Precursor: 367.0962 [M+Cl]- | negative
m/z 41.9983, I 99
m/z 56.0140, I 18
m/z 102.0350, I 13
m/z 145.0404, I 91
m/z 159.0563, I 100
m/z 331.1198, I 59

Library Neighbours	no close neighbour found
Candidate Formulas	C19H16N4O2 (-1.6 ppm), C10H18FN8O2P (-1.9 ppm), C9H22FN4O6P (+2.1 ppm), C12H13FN10O (+3.1 ppm), C12H21FN6S2 (+4.5 ppm); 33 CHNOPSFCl formulas within 5 ppm
Formula	C19H16N4O2
Fragments	331.1198 C19H15N4O2-, 159.0563 C9H7N2O-, 145.0404 C8H5N2O-, 102.0350 C7H4N-, 41.9983 CNO-
Diagnostic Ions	41.9983 = cyanate
Groups	amide, nitrile, benzene ring
Smiles	CC(Cc1nc(-c2ccccc2)no1)NC(=O)c1cccc(C#N)c1
Instrument	Orbitrap ID-X, MSn scans merged into one pseudo-MS2
Collision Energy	NCE 15/20/40/60 merged
